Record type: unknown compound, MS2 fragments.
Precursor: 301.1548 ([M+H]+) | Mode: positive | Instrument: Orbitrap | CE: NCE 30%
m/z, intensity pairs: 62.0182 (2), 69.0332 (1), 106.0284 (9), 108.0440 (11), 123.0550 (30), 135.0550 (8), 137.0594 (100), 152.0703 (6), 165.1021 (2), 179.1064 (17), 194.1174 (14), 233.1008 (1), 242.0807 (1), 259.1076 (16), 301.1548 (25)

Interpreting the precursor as [M+H]+ gives M = 301.1548 - 1.0073, i.e. 300.1475 Da.
Accurate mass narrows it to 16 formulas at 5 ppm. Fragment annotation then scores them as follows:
C17H20N2O3 +0.4 ppm, 99%
C12H21ClN6O +3.3 ppm, 99%
C11H21N6O2P +3.9 ppm, 92%
Candidate C17H20N2O3 preferred (+0.4 ppm, RDBE 9); candidates such as C12H21ClN6O achieve the same coverage only with more heteroatom kinds.
MS2 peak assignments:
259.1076 C14H15N2O3+, loss of propene (C3H6)
194.1174 C11H16NO2+, loss of C6H5NO
179.1064 C11H15O2+, loss of C6H6N2O
137.0594 C8H9O2+, loss of C9H12N2O
123.0550 C6H7N2O+, loss of C11H14O2
108.0440 C6H6NO+, loss of C11H15NO2
106.0284 C6H4NO+, loss of C11H17NO2
Assign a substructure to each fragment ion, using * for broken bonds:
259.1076 *Oc1ccc(CNC(=O)c2cccnc2)cc1OC
194.1174 *NCc1ccc(OCCC)c(OC)c1
179.1064 *Cc1ccc(OCCC)c(OC)c1
123.0550 *NC(=O)c1cccnc1
Spectrum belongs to N-(3-methoxy-4-propoxybenzyl)nicotinamide (C17H20N2O3); structure given as C(NC(=O)c1cccnc1)c1ccc(OCCC)c(OC)c1.
